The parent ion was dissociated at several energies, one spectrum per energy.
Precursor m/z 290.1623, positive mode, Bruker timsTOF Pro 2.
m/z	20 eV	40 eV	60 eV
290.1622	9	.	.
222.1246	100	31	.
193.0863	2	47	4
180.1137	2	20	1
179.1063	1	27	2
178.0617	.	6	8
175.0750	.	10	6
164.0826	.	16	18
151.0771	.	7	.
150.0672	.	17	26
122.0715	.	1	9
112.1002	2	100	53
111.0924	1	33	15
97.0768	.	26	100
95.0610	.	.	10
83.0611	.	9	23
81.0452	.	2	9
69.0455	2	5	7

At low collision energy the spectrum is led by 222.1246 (C11H16N3O2+); at high energy, 97.0768 (C5H9N2+) takes over.
1. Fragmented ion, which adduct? [M+H]+
2. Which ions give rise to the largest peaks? 222.1246 C11H16N3O2+, 193.0863 C9H11N3O2+, 180.1137 C9H14N3O+, 164.0826 C8H10N3O+, 150.0672 C7H8N3O+, 112.1002 C6H12N2+, 111.0924 C6H11N2+, 97.0768 C5H9N2+
3. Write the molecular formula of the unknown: C14H19N5O2
4. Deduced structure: CCN1CCN(C(=O)c2cc(C)on2)CC1c1ncc[nH]1
